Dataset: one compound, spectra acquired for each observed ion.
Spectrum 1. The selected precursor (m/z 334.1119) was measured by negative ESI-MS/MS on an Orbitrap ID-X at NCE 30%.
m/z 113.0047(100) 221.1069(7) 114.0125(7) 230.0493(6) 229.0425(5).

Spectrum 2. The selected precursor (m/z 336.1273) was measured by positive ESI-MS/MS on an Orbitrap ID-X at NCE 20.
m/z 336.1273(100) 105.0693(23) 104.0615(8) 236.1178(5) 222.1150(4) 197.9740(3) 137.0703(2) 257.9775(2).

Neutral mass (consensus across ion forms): 335.1192 from 334.1119 as [M-H]-; 335.1200 from 336.1273 as [M+H]+
{"formula": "C18H17N5S", "fragments": "from the [M+H]+ precursor, 105.0693 C8H9+; 104.0615 C8H8+", "smiles": "Cc1ccccc1CNc1ccc(-c2nn3c(C)nnc3s2)cc1"}
